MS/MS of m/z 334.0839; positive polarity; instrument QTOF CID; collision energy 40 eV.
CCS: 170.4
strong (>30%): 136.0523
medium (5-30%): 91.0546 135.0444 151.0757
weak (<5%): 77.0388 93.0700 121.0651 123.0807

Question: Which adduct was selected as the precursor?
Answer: [M+H]+
Question: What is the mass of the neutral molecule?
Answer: 333.0759
Question: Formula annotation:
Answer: C13H14F3N3O2S
Question: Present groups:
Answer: methoxy, aniline nitrogen, benzene ring, trifluoromethyl
Question: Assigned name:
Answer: N-[(2,3-dimethoxyphenyl)methyl]-5-(2,2,2-trifluoroethyl)-1,3,4-thiadiazol-2-amine
Question: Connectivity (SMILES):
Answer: COc1cccc(CNc2nnc(CC(F)(F)F)s2)c1OC
